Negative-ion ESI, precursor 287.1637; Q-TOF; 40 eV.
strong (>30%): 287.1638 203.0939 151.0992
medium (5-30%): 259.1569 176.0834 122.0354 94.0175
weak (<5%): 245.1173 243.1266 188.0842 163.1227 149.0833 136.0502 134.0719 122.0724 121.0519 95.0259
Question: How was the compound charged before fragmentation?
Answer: [M-H]-
Question: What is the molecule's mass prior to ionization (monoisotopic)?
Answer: 288.1699
Question: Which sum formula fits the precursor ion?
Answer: C14H19N6O-
Question: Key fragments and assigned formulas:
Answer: 203.0939 C10H11N4O-; 176.0834 C9H10N3O-; 151.0992 C7H11N4-; 149.0833 C7H9N4-; 122.0354 C5H4N3O-
Question: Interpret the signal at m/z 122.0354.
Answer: C5H4N3O-
Question: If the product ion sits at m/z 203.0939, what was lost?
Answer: C4H8N2
Question: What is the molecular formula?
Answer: C14H20N6O
Question: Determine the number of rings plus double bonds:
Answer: 8
Question: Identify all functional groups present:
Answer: amide, piperidine, pyrazole
Question: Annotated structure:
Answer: CC(C)n1cnnc1C1CCN(C(=O)c2cn[nH]c2)CC1
